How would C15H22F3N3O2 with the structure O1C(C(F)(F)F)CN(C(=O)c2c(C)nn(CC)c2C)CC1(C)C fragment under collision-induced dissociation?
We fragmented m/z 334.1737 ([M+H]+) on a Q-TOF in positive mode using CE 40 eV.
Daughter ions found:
> 30 % | 138.0163 [C4H3F3NO+]; 151.0870 [C8H11N2O+]; 156.0270 [C4H5F3NO2+]; 334.1739 [C15H23F3N3O2+]
5–30 % | 74.0043; 88.0198; 122.0478 [C6H6N2O+]; 123.0556 [C6H7N2O+]; 154.0479 [C5H7F3NO+]; 168.0634 [C6H9F3NO+]; 182.0791 [C7H11F3NO+]; 306.1428 [C13H19F3N3O2+]
